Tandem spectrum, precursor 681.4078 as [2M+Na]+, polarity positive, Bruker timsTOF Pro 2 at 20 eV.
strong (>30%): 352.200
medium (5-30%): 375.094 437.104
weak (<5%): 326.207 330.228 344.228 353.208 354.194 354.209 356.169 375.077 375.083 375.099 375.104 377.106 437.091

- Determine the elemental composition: C19H27N3O2
- Annotate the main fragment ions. 352.200 C19H27N3NaO2+
